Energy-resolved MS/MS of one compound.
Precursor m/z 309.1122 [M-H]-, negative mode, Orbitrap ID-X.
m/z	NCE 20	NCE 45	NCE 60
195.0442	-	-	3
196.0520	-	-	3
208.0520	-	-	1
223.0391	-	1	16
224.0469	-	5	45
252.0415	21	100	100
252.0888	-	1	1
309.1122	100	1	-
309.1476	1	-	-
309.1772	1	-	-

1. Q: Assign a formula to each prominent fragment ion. 224.0469 C14H8O3-; 223.0391 C14H7O3-
2. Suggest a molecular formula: C19H18O4
3. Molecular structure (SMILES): CCCCOc1ccc(-c2cc3ccc(O)cc3oc2=O)cc1
